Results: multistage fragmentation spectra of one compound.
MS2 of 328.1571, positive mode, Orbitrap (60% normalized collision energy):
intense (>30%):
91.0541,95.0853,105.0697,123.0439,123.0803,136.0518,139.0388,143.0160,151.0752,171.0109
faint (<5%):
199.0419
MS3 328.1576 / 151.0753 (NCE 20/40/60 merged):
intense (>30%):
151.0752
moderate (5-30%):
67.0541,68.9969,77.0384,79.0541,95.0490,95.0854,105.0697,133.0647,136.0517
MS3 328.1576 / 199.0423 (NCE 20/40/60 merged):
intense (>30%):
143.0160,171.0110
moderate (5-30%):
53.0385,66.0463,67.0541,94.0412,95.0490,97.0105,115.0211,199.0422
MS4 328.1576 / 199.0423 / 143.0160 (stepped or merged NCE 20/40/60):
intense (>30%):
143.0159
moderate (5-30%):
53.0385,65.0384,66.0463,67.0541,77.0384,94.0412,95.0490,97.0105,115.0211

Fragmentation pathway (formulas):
C16H26NO4S+, minus C7H15NO2S gives C9H11O2+
C16H26NO4S+, minus C7H15NO gives C9H11O3S+, minus C3H4O gives C6H7O2S+
1. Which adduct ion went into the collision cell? [M+H]+
2. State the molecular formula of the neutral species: C16H25NO4S
3. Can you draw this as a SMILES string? CCOc1cc(S(=O)(=O)NC2CCCC2)c(OCC)cc1C
